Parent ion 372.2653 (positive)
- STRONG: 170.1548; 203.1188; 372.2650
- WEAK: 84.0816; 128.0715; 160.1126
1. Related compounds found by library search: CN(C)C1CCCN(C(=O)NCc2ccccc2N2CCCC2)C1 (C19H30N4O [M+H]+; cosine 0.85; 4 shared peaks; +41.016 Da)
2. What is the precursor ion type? [M+H]+
3. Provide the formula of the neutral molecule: C22H33N3O2
4. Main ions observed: 203.1188 C12H15N2O+; 170.1548 C10H20NO+
5. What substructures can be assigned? aniline nitrogen, urea, benzene ring, piperidine
6. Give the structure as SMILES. O=C(NC1CCN(c2ccccc2)CC1)N1CCC(OC2CCCC2)CC1
7. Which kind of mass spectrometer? Bruker timsTOF Pro 2
8. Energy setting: 20 eV
9. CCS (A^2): 201.2
